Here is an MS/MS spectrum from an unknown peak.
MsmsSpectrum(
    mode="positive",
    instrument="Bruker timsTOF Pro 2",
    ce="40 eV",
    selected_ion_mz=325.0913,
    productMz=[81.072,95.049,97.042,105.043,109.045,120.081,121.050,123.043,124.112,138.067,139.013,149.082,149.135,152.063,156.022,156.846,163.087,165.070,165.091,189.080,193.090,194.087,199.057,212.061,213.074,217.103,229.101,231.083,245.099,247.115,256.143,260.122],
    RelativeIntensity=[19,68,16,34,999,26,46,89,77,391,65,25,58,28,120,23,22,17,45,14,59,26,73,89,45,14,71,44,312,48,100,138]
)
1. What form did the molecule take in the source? [M+H]+
2. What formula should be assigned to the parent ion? C16H18FO4S+
3. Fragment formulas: 138.067 C8H10O2+, 109.045 C7H6F+
4. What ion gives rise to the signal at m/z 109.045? C7H6F+
5. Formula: C16H17FO4S
6. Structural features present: sulfone, methoxy, benzene ring, aryl fluoride
7. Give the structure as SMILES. c1(CS(=O)(=O)c2cc(OC)c(OC)cc2C)ccccc1F
8. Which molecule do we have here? 1-[(2-fluorophenyl)methanesulfonyl]-4,5-dimethoxy-2-methylbenzene
